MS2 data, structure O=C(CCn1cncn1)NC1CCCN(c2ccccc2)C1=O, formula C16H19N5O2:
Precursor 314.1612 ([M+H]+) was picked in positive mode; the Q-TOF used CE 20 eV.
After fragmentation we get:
strong (>30%): 124.051 245.129 314.162
medium (5-30%): 146.097 191.119 227.119 296.152
weak (<5%): 106.066 203.119
Ion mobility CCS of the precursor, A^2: 165.8
